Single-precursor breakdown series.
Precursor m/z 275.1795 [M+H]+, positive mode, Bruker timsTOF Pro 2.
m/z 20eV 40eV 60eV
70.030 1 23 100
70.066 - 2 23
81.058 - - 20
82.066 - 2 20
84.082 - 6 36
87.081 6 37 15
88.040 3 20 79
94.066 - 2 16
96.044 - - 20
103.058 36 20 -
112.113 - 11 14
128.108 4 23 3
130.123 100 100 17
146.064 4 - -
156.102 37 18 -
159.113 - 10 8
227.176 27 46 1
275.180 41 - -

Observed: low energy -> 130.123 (C7H16NO+) base peak; high energy -> 70.030 (C3H4NO+) base peak.
Assigned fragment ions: 227.176 C12H23N2O2+, 159.113 C7H15N2O2+, 156.102 C8H14NO2+, 130.123 C7H16NO+, 128.108 C7H14NO+, 112.113 C7H14N+, 103.058 C5H11S+, 96.044 C5H6NO+. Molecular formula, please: C13H26N2O2S. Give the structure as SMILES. CCC(CSC)NC(=O)N1CCOC(C)(CC)C1.
